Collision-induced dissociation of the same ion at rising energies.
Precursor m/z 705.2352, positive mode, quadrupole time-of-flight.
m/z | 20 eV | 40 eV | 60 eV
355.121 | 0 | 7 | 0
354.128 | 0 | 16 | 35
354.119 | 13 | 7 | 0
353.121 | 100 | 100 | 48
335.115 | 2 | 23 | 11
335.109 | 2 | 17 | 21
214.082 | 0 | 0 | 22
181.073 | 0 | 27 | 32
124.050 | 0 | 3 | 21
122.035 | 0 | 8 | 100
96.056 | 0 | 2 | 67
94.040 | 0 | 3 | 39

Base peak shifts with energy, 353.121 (C16H16F3N4O2+) first, then 122.035 (C5H4N3O+) at the top of the ramp.
What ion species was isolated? [2M+H]+. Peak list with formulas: 353.121 C16H16F3N4O2+; 124.050 C5H6N3O+; 122.035 C5H4N3O+; 96.056 C4H6N3+; 94.040 C4H4N3+. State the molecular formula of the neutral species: C16H15F3N4O2. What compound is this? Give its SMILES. Nc1nccnc1C(=O)N1CC(O)CC1c1cccc(C(F)(F)F)c1.
